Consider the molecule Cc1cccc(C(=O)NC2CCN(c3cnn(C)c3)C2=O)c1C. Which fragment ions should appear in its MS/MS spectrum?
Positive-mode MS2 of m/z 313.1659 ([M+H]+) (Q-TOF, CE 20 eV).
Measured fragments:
over 30% at m/z 133.0656.
5 to 30% at m/z 105.0703, 164.0826, 313.1670.
